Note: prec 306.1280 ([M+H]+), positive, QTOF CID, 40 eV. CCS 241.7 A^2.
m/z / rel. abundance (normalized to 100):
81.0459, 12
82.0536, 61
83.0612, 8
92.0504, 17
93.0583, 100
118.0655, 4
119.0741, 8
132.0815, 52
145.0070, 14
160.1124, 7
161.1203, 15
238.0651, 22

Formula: C15H19N3O2S
Name: N-cyclopentyl-1-methyl-N-phenyl-1H-pyrazole-4-sulfonamide
Smiles: Cn1cc(S(=O)(=O)N(c2ccccc2)C2CCCC2)cn1
